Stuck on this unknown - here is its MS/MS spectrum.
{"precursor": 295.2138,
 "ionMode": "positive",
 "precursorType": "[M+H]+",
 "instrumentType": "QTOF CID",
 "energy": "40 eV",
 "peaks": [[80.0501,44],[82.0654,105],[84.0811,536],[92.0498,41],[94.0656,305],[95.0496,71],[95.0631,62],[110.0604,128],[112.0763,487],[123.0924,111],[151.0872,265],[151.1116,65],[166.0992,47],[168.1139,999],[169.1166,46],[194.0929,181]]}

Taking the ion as [M+H]+, the neutral mass is 295.2138 - 1.0073 = 294.2065 Da.
Got 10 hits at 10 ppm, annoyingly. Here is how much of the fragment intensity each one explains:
C15H26N4O2 +3.2 ppm, 97%
C10H27ClN8 +6.1 ppm, 29%
C8H23FN10O +8.5 ppm, 34%
C15H26N4O2 accounts for the largest share of fragment intensity and is selected (+3.2 ppm, RDBE 5).
Fragment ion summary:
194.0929 C9H12N3O2+, loss of C6H15N
168.1139 C8H14N3O+, loss of C7H13NO
151.0872 C8H11N2O+, loss of C7H16N2O
112.0763 C6H10NO+, loss of C9H17N3O
110.0604 C6H8NO+, loss of C9H19N3O
94.0656 C6H8N+, loss of C9H19N3O2
84.0811 C5H10N+, loss of C10H17N3O2; tetrahydropyridinium (piperidine type)
Fragment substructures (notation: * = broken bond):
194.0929 *C(=O)N1CCC(c2nc(C)no2)CC1
168.1139 *N1CCC(c2nc(C)no2)CC1
151.0872 *CCC(CC*)c1nc(C)no1
110.0604 *C(=O)N1CCC(*)CC1
We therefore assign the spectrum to CCC(CC)CNC(=O)N1CCC(c2nc(C)no2)CC1, a compound of formula C15H26N4O2.
